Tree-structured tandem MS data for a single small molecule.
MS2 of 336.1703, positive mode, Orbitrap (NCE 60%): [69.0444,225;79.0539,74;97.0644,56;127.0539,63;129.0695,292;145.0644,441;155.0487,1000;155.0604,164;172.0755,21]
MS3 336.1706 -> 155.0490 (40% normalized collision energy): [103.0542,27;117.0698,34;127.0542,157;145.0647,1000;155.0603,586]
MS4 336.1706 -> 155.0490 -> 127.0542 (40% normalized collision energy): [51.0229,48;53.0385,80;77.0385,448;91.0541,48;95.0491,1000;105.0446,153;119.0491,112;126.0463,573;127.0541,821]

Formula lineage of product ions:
C20H22N3O2+ -(C9H15N3O)-> C11H7O+ -(CO)-> C10H7+
ADDUCT	[M+H]+
FORMULA	C20H21N3O2
SMILES	O=C(NC1CC(Cn2ccnc2)CC1O)c1ccc2ccccc2c1
